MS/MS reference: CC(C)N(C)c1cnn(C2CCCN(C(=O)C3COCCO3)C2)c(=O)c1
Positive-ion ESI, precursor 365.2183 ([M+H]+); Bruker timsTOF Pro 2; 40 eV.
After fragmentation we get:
365.2192;0.41 "C18H29N4O4+",251.1871;0.10 "C13H23N4O+",198.1131;0.25 "C10H16NO3+",170.1181;0.09 "C9H16NO2+",168.1138;0.83 "C8H14N3O+",144.0659;0.04 "C6H10NO3+",126.0665;0.08 "C5H8N3O+",112.0761;0.03 "C6H10NO+",87.0444;0.21 "C4H7O2+",84.0812;1.00 "C5H10N+"
CCS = 190.1
